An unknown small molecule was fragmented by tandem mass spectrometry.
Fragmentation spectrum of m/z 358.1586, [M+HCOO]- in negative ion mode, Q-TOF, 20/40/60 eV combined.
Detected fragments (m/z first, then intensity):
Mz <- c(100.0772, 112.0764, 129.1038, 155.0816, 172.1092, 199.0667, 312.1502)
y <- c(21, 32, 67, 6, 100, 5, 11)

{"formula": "C15H21F2N3O2", "name": "3-({[2-(2,3-difluorophenyl)ethyl]carbamoyl}amino)-N-(propan-2-yl)propanamide", "smiles": "CC(C)NC(=O)CCNC(=O)NCCc1cccc(F)c1F"}
